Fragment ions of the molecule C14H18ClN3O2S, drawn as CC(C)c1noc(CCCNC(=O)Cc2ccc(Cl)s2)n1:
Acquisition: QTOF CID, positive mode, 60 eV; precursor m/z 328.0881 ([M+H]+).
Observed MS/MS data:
130.9721(1000) C5H4ClS+;96.0031(37) C5H4S+;94.9955(43) C5H3S+;87.0002(90);86.0609(127) C4H8NO+;78.9414(58);69.0342(23) C4H5O+
Ion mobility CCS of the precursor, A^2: 177.5
